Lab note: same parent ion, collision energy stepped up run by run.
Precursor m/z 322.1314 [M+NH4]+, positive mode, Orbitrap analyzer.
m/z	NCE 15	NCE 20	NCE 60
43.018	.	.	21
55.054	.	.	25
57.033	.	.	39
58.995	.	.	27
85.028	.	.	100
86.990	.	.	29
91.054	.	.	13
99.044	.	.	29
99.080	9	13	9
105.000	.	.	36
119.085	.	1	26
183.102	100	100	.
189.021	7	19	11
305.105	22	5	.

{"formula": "C13H20O6S", "class": "Lipids and lipid-like molecules > Fatty Acyls > Fatty acids and conjugates", "smiles": "CC1CCC(=O)CC(SCC(O)C(=O)O)CCC(=O)O1"}
